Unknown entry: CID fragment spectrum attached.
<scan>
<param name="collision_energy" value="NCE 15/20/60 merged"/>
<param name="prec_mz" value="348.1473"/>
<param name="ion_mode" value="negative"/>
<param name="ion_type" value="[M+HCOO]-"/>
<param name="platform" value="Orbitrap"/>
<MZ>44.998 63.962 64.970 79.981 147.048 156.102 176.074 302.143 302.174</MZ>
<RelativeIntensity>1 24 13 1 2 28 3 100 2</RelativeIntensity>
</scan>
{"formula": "C14H25NO4S", "smiles": "O=C(O)CCC1CCCN(S(=O)(=O)CCC2CCC2)C1"}
